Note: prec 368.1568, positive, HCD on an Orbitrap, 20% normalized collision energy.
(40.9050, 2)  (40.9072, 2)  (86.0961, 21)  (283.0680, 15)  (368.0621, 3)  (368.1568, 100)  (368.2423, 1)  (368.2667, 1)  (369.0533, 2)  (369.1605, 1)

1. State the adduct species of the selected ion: [M+H]+
2. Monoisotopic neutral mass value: 367.1496
3. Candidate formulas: C21H19F2N3O (-0.3 ppm), C16H17N9O2 (-2.7 ppm), C18H20F3N3O2 (-3.4 ppm); 39 CHNOPSFCl formulas within 5 ppm
4. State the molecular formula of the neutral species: C21H19F2N3O
5. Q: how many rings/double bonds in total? 13
6. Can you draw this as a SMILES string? c1nc2ccc(F)cc2c(Nc2cccc(F)c2)c1C(=O)N1CCCCC1
